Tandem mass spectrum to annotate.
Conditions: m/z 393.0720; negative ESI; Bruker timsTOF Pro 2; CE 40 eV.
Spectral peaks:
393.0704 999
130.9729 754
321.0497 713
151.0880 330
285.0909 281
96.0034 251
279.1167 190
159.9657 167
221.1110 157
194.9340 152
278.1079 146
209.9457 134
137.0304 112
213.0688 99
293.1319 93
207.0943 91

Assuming [M-H]-, what neutral mass results? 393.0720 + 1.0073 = 394.0793 Da.
formula_candidates=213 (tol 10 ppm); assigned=C15H23ClN2O4S2; error=+1.3 ppm; rdbe=5
With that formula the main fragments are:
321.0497 C12H18ClN2O2S2-, loss of C3H4O2
209.9457 C5H5ClNO2S2-, loss of C10H17NO2
194.9340 C5H4ClO2S2-, loss of C10H18N2O2
151.0880 C8H11N2O-, loss of C7H11ClO3S2
137.0304 C7H7NS-, loss of C8H15ClNO4S
130.9729 C5H4ClS-, loss of C10H18N2O4S
96.0034 C5H4S-, loss of C10H18ClN2O4S
Fragment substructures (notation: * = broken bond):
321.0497 *N1CCC(C(C)NS(=O)(=O)c2cc(C)c(Cl)s2)CC1
209.9457 *NS(=O)(=O)c1cc(C)c(Cl)s1
194.9340 *S(=O)(=O)c1cc(C)c(Cl)s1
151.0880 *NC(C)C1CCN(C(*)=O)CC1
Conclusion: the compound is N1(C(=O)OCC)CCC(C(C)NS(=O)(=O)c2cc(C)c(Cl)s2)CC1, formula C15H23ClN2O4S2.
